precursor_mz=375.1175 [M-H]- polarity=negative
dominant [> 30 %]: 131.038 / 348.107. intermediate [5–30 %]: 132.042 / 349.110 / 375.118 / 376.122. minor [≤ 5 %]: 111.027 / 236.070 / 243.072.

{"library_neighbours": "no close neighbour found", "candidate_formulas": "C22H20N2O2S (+0.6 ppm), C13H19F2N6O3P (+6.2 ppm), C17H18F2N6S (-9.0 ppm); 133 CHNOPSFCl formulas within 10 ppm", "formula": "C22H20N2O2S", "groups": "amide; nitrile; benzene ring; thiophene", "smiles": "Cc1cc(C(=O)Nc2ccccc2COc2ccc(CC#N)cc2)sc1C", "instrument": "Bruker timsTOF Pro 2", "collision_energy": "20 eV", "ccs": "203.3"}
